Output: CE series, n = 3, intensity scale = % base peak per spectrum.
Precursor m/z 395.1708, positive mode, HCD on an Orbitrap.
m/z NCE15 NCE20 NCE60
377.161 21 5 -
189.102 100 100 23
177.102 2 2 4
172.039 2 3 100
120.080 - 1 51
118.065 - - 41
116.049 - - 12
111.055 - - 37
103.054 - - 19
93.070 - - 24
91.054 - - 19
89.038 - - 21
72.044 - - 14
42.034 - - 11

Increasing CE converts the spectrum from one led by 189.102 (C11H13N2O+) to one led by 172.039 (C10H6NO2+).
ADDUCT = [M+H]+
FRAGMENTS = 377.161 C21H21N4O3+; 189.102 C11H13N2O+; 172.039 C10H6NO2+; 120.080 C8H10N+; 118.065 C8H8N+; 116.049 C8H6N+; 111.055 C5H7N2O+; 93.070 C7H9+
FORMULA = C21H22N4O4
SMILES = Cn1cc2c(n1)C(O)CC1(CCN(C(=O)c3ccc(-c4cnco4)cc3)CC1)O2
NAME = 2'-methyl-1-[4-(1,3-oxazol-5-yl)benzoyl]-6',7'-dihydro-2'H-spiro[piperidine-4,5'-pyrano[3,2-c]pyrazol]-7'-ol
